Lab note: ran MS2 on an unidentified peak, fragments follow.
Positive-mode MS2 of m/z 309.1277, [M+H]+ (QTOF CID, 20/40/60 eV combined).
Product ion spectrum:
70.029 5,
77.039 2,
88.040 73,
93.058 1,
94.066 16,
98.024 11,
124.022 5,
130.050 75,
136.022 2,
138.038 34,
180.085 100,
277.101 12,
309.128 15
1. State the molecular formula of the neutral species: C15H20N2O3S
2. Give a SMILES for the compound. COC(=O)NCCC(=O)N1CCC(C)Sc2ccccc21
